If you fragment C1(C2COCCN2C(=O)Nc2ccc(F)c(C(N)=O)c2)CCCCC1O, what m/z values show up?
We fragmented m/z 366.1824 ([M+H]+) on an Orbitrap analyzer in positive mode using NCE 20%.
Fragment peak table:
86.0600,22 / 130.0499,11
166.1228,10 / 168.1384,100
186.1490,39 / 212.1283,30
266.0939,22 / 348.1717,79
